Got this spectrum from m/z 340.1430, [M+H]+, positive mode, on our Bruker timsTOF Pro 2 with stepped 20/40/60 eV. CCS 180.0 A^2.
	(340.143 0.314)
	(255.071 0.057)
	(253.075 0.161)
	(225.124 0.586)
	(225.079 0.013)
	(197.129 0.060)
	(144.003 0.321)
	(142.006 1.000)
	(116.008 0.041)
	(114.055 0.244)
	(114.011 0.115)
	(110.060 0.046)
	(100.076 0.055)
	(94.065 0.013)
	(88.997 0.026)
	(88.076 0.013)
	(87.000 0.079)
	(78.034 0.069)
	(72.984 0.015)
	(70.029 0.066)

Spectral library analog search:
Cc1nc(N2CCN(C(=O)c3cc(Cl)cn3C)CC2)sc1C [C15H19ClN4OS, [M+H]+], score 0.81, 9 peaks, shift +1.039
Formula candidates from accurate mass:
C15H14FN9 (+0.3 ppm), C16H22ClN3O3 (+2.2 ppm), C11H23Cl2N7O (+4.7 ppm), C12H26N3O4PS (-7.2 ppm); 51 CHNOPSFCl formulas within 10 ppm
Identify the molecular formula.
C16H22ClN3O3
Interpreted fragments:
225.124 C11H17N2O3+, 142.006 C6H5ClNO+, 114.055 C5H8NO2+
Molecular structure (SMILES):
Cn1cc(Cl)cc1C(=O)N1CCCC(C(=O)N2CCOCC2)C1
